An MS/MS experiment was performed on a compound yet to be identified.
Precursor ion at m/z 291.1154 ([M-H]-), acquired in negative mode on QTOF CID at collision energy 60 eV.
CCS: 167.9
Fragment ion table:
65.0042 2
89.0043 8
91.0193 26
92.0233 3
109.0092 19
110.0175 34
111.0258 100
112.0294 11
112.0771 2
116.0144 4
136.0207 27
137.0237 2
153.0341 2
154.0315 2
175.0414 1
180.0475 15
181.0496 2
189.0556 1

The [M-H]- assignment implies a neutral mass of 291.1154 + 1.0073 = 292.1227 Da.
10 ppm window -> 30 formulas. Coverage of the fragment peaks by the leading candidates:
C15H17FN2O3 +1.2 ppm, 99%
C18H16N2O2 +5.1 ppm, 97%
C8H14F2N8O2 +6.5 ppm, 97%
The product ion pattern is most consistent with C15H17FN2O3 (mass error +1.2 ppm, RDBE 8).
Diagnostic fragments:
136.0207 C7H3FNO-, loss of C8H13NO2
111.0258 C6H4FO-, loss of C9H12N2O2
110.0175 C6H3FO-, loss of C9H13N2O2
109.0092 C6H2FO-, loss of C9H14N2O2
91.0193 C6H3O-, loss of C9H13FN2O2
Assign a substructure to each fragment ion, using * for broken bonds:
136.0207 *NC(=O)c1ccc(F)cc1*
111.0258 *c1ccc(F)cc1O
110.0175 *c1ccc(F)cc1O
109.0092 *c1ccc(F)cc1O
Taken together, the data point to N-[1-(3,5-dimethyl-1,2-oxazol-4-yl)propan-2-yl]-4-fluoro-2-hydroxybenzamide (C15H17FN2O3; Cc1noc(C)c1CC(C)NC(=O)c1ccc(F)cc1O).
